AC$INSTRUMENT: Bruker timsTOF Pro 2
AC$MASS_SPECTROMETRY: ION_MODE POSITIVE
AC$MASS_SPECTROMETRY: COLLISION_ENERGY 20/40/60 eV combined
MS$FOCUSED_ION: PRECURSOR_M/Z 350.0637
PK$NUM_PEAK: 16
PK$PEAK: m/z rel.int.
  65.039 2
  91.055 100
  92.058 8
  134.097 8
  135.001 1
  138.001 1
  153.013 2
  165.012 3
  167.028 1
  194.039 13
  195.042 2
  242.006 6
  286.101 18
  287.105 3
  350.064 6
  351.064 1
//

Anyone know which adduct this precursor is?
[M+H]+
Candidate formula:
C15H15N3O3S2
Formula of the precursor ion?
C15H16N3O3S2+
Which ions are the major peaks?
242.006 C8H8N3O2S2+; 194.039 C8H8N3OS+; 91.055 C7H7+
Suggested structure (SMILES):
c1(CN(C)S(=O)(=O)Cc2ccccc2)nc2ccsc2c(=O)[nH]1
